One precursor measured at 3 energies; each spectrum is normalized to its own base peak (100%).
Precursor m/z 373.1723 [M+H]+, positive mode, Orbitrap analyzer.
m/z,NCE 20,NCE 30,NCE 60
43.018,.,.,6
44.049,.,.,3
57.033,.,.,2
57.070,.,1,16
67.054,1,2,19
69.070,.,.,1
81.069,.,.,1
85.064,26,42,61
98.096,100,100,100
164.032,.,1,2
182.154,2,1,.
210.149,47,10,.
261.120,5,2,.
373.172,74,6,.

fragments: 210.149 C12H20NO2+, 98.096 C6H12N+, 85.064 C5H9O+, 67.054 C5H7+, 57.070 C4H9+
formula: C18H23F3N2O3
smiles: O=C(C1CCCCO1)N1CCC(COc2cccc(C(F)(F)F)n2)CC1
